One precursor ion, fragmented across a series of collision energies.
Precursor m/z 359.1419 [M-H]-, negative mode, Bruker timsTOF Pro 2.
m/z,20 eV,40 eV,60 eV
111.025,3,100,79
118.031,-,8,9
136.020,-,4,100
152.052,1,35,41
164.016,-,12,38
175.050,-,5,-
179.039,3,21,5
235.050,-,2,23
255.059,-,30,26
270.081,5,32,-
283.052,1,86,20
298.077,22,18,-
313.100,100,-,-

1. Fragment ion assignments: 313.100 C17H14FN2O3-, 298.077 C16H11FN2O3-, 179.039 C9H6FNO2-, 152.052 C8H7FNO-, 111.025 C6H4FO-
2. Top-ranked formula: C19H21FN2O4
3. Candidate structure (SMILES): CCOC(=O)Nc1cccc(C(=O)N(C)Cc2ccc(OC)c(F)c2)c1
4. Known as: ethyl N-(3-{[(3-fluoro-4-methoxyphenyl)methyl](methyl)carbamoyl}phenyl)carbamate
